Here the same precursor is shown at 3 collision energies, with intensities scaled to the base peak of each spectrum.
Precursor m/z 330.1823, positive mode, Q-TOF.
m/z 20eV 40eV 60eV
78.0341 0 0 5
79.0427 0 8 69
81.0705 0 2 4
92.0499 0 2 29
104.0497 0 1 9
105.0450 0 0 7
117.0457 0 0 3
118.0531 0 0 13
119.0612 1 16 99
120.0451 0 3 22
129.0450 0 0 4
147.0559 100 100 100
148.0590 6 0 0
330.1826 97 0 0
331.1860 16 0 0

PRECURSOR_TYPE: [M+H]+. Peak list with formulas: 147.0559 C8H7N2O+; 120.0451 C7H6NO+; 119.0612 C7H7N2+; 118.0531 C7H6N2+; 92.0499 C6H6N+; 79.0427 C5H5N+. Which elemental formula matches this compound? C18H23N3O3. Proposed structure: CC(C)OC1CCC(NC(=O)c2cc(-c3ccncc3)on2)CC1. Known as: N-[4-(propan-2-yloxy)cyclohexyl]-5-(pyridin-4-yl)-1,2-oxazole-3-carboxamide.
